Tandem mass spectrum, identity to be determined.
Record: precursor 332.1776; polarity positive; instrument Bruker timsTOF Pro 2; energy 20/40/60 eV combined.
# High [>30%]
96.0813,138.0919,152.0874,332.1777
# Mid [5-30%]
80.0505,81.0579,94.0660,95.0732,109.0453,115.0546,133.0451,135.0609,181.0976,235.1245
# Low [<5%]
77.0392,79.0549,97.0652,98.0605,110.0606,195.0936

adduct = [M+H]+
neutral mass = 331.1696
precursor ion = C18H23FN3O2+
fragments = 181.0976 C9H13N2O2+; 152.0874 C9H11FN+; 135.0609 C9H8F+; 115.0546 C9H7+; 109.0453 C7H6F+; 96.0813 C6H10N+; 95.0732 C6H9N+; 81.0579 C5H7N+
diagnostic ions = 109.0453 = fluorobenzyl
formula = C18H22FN3O2
rdbe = 9
groups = urea; benzene ring; aryl fluoride
smiles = CCC(NC(=O)NC1CC1c1cccc(F)c1)c1c(C)noc1C
